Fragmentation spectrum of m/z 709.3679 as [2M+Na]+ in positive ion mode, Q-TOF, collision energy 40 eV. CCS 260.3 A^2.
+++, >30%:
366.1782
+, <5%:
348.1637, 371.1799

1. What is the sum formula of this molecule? C19H25N3O3
2. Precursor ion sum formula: C38H50N6NaO6+
